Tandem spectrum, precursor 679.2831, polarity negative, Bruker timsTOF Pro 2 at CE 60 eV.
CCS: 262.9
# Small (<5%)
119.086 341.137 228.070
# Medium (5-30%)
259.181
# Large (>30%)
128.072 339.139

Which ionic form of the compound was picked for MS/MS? [2M-H]-. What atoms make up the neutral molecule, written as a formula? C16H24N2O4S. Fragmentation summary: 339.139 C16H23N2O4S-; 128.072 C6H10NO2-; 119.086 C9H11-. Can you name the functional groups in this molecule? carboxylic acid, sulfonamide, benzene ring, piperidine. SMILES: Cc1cccc(C)c1CCNS(=O)(=O)N1CCC(C(=O)O)CC1.
